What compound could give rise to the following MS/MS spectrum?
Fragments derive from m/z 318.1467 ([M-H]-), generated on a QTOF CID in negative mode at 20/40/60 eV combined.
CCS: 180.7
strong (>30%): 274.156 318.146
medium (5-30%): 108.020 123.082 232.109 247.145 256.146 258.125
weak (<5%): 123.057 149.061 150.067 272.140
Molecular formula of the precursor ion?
C16H20N3O4-
Note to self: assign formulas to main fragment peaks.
274.156 C15H20N3O2-, 258.125 C14H16N3O2-, 256.146 C15H18N3O-, 232.109 C12H14N3O2-, 150.067 C7H8N3O-, 149.061 C9H9O2-, 123.082 C8H11O-, 108.020 C4H2N3O-
Chemical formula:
C16H21N3O4
Candidate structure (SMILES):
CCc1cc(C(=O)Nc2cnn(C(C)(C)C(=O)O)c2)oc1CC
